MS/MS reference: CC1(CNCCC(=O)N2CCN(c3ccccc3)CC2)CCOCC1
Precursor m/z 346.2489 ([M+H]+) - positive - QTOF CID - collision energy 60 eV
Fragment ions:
strong (>30%): 163.124 142.123 120.081 111.081 81.070
medium (5-30%): 162.093 124.112 118.066 112.076 97.089 96.081 93.070 91.055 82.067 79.054 77.039
